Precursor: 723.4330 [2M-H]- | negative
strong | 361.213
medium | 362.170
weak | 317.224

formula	C20H30N2O4
smiles	CC1CN(Cc2ccc(C(=O)NC(C)(C)CCC(=O)O)cc2)CC(C)O1
instrument	Bruker timsTOF Pro 2
collision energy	40 eV
ccs	273.0
